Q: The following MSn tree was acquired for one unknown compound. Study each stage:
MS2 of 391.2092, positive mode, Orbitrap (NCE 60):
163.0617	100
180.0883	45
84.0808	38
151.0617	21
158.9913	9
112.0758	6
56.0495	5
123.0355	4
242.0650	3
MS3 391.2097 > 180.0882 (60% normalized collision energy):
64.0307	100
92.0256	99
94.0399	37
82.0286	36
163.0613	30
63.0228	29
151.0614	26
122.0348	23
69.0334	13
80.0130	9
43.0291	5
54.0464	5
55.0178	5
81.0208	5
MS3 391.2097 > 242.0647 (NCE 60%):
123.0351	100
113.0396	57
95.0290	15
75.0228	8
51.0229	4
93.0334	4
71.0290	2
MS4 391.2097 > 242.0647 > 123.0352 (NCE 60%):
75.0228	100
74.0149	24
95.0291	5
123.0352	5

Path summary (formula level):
C18H27N6O4+ -(C11H17NO3)-> C7H10N5O+
{"adduct": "[M+H]+", "formula": "C18H26N6O4", "smiles": "COc1ccc2nnc(CNC(=O)C3CCCN(C(=O)OC(C)(C)C)C3)n2n1"}
